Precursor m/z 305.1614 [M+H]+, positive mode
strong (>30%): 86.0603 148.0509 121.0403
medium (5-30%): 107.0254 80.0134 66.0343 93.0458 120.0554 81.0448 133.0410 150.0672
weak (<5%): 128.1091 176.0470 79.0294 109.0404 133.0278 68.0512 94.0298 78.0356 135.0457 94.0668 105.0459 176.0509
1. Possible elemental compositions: C15H20N4O3 (+1.9 ppm), C12H24ClF3N2O (+3.9 ppm), C15H23ClF2N2 (+7.7 ppm), C12H24N4O3S (-9.2 ppm), C13H19F3N4O (+10.0 ppm); 21 CHNOPSFCl formulas within 10 ppm
2. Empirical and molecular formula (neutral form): C15H20N4O3
3. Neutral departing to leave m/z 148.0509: C8H15NO2
4. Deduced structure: c1c(NC(=O)CCCC(=O)NC(C)C)cnc2onc(C)c12
5. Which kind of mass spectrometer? Bruker timsTOF Pro 2
6. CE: 60 eV
7. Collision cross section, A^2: 182.0
